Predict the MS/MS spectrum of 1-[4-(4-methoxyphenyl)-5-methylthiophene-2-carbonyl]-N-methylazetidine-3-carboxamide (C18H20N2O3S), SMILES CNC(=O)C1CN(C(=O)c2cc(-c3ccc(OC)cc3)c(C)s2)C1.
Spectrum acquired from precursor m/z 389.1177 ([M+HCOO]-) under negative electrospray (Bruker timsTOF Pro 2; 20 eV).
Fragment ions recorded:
343.111; 100.0 "C18H19N2O3S-"
278.099; 8.2
203.054; 72.2 "C12H11OS-"
188.030; 12.3 "C11H8OS-"
CCS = 258.1
